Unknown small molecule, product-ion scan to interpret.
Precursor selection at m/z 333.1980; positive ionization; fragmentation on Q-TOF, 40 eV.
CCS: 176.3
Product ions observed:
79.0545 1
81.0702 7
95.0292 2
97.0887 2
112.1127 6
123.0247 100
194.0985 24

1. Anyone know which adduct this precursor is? [M+H-H2O]+
2. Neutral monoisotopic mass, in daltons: 350.2006
3. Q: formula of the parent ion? C19H26FN2O2+
4. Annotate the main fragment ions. 194.0985 C11H13FNO+; 123.0247 C7H4FO+; 112.1127 C7H14N+; 81.0702 C6H9+
5. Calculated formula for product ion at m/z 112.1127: C7H14N+
6. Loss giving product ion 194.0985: C8H13NO
7. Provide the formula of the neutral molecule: C19H27FN2O3
8. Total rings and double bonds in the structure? 7
9. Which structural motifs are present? amide; alcohol; benzene ring; aryl fluoride
10. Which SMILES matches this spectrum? CC(C)C(NC(=O)c1ccccc1F)C(=O)N(C)CC1(O)CCCC1
